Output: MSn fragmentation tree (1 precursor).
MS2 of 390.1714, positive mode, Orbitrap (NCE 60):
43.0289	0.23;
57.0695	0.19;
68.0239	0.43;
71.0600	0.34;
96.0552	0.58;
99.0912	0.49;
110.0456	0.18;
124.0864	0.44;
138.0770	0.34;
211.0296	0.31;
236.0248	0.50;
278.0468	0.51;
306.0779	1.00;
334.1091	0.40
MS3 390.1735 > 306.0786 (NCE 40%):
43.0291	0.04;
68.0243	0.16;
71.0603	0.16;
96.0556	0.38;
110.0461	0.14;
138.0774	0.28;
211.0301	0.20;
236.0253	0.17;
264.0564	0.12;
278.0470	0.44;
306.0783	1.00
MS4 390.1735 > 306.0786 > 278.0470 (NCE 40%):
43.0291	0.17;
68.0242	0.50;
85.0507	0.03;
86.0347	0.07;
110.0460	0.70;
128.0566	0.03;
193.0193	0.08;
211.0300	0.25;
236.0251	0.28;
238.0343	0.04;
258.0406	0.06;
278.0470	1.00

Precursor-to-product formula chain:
C14H22F6N5O+ -(C6H12)-> C8H10F6N5O+ -(C2H4)-> C6H6F6N5O+
adduct	[M+H]+
formula	C14H21F6N5O
smiles	CCC(C)Nc1nc(OC(C(F)(F)F)C(F)(F)F)nc(N(CC)CC)n1
